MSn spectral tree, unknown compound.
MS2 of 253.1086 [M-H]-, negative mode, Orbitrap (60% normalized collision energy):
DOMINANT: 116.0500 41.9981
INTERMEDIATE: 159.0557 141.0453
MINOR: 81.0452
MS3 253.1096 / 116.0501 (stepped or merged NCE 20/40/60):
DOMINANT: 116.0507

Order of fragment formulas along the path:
C14H13N4O-, minus C6H7N3O gives C8H6N-
{"formula": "C14H14N4O", "smiles": "Cc1cc(CNC(=O)c2cc3ccccc3[nH]2)n[nH]1"}
